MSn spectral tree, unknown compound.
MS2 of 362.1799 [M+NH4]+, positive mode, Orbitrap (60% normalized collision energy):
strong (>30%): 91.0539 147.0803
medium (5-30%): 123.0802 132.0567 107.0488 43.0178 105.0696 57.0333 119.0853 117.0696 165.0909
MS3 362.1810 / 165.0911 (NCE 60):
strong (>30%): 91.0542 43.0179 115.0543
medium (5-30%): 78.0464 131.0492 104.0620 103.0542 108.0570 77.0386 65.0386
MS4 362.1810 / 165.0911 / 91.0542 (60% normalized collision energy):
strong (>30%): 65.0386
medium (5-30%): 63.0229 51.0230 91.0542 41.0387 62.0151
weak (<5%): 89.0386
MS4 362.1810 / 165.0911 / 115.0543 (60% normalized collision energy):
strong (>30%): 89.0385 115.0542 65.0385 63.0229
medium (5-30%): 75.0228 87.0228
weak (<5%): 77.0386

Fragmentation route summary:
C16H28NO8+, minus C6H15NO6 gives C10H13O2+, minus C3H6O2 gives C7H7+
C16H28NO8+, minus C6H15NO6 gives C10H13O2+, minus CH6O2 gives C9H7+
FORMULA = C16H24O8
SMILES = COc1ccc(C(OC2OC(CO)C(O)C(O)C2O)C(C)O)cc1
